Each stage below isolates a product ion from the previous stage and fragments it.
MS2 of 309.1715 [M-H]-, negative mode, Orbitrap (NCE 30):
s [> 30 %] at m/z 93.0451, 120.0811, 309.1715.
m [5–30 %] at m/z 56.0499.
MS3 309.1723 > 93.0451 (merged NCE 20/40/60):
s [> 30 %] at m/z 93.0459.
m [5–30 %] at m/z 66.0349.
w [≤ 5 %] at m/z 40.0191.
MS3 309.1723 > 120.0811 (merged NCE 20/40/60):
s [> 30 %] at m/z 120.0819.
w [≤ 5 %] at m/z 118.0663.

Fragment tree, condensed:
C18H21N4O- -(C13H16N2O)-> C5H5N2-
C18H21N4O- -(C10H11N3O)-> C8H10N-
Suggest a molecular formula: C18H22N4O. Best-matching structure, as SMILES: c1(N2CC(N(C)C(=O)Nc3ccc(C)c(C)c3)C2)ccccn1.
